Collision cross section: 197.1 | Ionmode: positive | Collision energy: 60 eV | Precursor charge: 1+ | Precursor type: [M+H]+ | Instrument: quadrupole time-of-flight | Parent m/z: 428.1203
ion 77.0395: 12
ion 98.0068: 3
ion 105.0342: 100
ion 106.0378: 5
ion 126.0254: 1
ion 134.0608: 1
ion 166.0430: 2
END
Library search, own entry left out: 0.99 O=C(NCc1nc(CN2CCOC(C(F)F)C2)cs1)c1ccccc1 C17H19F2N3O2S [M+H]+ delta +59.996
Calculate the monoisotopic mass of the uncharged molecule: 427.1121
What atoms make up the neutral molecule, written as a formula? C22H22ClN3O2S
Product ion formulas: 105.0342 C7H5O+, 77.0395 C6H5+
Groups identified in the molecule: amide; tertiary amine; benzene ring; morpholine; thiazole; aryl chloride
Proper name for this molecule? N-[(4-{[2-(3-chlorophenyl)morpholin-4-yl]methyl}-1,3-thiazol-2-yl)methyl]benzamide
SMILES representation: C(NC(=O)c1ccccc1)c1nc(CN2CCOC(c3cccc(Cl)c3)C2)cs1
